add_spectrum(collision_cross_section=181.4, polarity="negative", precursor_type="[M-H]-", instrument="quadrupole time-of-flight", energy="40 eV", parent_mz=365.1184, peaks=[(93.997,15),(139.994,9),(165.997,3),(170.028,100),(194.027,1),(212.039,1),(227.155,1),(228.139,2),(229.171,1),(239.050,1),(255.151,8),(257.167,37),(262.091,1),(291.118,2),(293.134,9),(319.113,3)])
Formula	C17H22N2O5S
Smiles	O=S(=O)(NC)c1ccc(C(=O)N2C(C(=O)O)CC3CCCCC32)cc1
